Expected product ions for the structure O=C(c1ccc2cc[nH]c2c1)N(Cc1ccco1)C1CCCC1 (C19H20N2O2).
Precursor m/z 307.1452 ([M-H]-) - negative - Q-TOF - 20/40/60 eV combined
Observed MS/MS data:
above 30% of base peak: m/z 115.0419 [C8H5N-] 307.1456 [C19H19N2O2-]
5-30%: m/z 116.0502 [C8H6N-] 170.0586 [C11H8NO-]
below 5%: m/z 116.1231
CCS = 188.0
